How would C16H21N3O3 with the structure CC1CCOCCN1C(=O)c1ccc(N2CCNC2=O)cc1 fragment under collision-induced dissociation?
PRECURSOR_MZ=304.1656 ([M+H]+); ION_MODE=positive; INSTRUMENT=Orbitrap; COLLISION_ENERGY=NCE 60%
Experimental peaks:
strong, 30-100% | 189.0656
medium, 5-30% | 161.0706, 118.0648, 105.0569, 91.0539
weak, 0-5% | 146.0597, 137.0468, 133.0757, 133.0519, 118.0410, 117.0569
